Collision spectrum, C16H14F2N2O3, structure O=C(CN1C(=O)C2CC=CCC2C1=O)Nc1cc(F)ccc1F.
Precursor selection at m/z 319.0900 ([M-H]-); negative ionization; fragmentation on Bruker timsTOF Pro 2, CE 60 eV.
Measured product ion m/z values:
HIGH (above 30% of base peak):
96.0092, 128.0308, 150.0568
MID (5-30%):
88.0196, 108.0244, 136.0199
LOW (below 5%):
132.0451, 146.0596
Collision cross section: 169.7
